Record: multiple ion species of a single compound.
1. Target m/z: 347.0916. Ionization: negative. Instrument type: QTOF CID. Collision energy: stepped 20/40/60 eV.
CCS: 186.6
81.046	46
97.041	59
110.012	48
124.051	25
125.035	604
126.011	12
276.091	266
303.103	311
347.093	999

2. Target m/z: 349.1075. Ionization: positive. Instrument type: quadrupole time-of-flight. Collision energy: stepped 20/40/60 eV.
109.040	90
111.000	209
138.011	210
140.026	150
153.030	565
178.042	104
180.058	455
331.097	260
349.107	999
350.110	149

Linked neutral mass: 348.0989 from 347.0916 as [M-H]-, 348.1002 from 349.1075 as [M+H]+
FORMULA	C16H17ClN4O3
FRAGMENTS	from the [M+H]+ precursor, 331.097 C16H16ClN4O2+; 180.058 C10H11ClN+; 153.030 C6H5N2O3+; 138.011 C7H5ClN+; 111.000 C6H4Cl+
SMILES	Cn1nc(C(=O)O)cc1C(=O)NC1CCN(c2cccc(Cl)c2)C1
